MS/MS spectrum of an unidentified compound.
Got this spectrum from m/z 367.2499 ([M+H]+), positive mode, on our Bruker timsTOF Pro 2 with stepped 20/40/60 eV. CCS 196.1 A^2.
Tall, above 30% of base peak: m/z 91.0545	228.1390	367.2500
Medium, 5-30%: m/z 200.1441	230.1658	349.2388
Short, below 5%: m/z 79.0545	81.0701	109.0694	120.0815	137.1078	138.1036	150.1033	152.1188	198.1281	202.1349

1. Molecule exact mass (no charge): 366.2420
2. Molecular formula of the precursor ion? C22H31N4O+
3. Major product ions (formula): 228.1390 C15H18NO+, 200.1441 C14H18N+, 91.0545 C7H7+
4. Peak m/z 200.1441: C14H18N+
5. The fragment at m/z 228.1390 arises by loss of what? C7H13N3
6. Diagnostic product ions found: 91.0545 = benzyl/tropylium
7. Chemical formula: C22H30N4O
8. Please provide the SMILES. CCn1nc(C)c(NC(=O)C23CCCC2CN(Cc2ccccc2)C3)c1C
